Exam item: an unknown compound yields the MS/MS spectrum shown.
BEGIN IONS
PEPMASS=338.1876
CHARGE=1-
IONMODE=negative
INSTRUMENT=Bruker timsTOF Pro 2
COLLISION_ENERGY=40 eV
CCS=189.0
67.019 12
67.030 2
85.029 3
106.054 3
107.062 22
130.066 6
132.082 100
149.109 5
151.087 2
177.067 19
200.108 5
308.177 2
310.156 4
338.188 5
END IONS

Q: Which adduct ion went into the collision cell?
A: [M-H]-
Q: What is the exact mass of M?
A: 339.1947
Q: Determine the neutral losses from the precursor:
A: C2H4 (ethylene) to 310.156
Q: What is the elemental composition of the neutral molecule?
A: C20H25N3O2
Q: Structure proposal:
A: CC(C)n1nccc1C1OCCC1C(=O)Nc1ccc2c(c1)CCC2
